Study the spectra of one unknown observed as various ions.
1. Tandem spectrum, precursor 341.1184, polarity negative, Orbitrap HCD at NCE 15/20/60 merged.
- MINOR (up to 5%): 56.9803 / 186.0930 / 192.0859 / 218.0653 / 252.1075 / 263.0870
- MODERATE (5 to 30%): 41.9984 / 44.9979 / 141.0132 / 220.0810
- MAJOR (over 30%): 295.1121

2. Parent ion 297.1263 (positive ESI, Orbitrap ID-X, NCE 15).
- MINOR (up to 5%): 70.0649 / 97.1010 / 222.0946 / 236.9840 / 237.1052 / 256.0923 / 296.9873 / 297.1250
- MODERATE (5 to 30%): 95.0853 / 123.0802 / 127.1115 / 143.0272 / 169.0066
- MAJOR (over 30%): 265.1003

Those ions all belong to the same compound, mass 296.1202 from 341.1184 as [M+HCOO]-; 296.1190 from 297.1263 as [M+H]+.
{"formula": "C14H20N2O3S", "fragments": "from the [M+HCOO]- precursor, 295.1121 C14H19N2O3S-, 263.0870 C13H15N2O2S-, 220.0810 C12H14NOS-, 141.0132 C5H5N2OS-, 41.9984 CNO-", "smiles": "COC1(C(=O)Nc2csc(C(N)=O)c2)CCCCCC1"}
